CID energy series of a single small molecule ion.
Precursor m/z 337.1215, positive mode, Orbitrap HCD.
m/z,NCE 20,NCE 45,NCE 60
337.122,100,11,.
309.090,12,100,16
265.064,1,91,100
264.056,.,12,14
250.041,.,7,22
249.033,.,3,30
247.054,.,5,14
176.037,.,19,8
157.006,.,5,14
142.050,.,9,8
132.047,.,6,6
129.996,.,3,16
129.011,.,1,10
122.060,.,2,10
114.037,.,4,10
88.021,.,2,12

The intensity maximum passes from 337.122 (C16H21N2O4S+) at low energy to 265.064 (C12H13N2O3S+) at high energy.
ADDUCT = [M+H]+
FORMULA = C16H20N2O4S
SMILES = O(C)c1ccc(N=c2sc(C(=O)OCC)c(C)n2CCO)cc1
